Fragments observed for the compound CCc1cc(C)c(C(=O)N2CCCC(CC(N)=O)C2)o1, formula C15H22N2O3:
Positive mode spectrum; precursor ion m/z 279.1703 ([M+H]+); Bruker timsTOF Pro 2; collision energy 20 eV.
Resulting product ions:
125.1075 104
126.0916 357
137.0600 999
169.0975 784
262.1448 232
279.1705 382
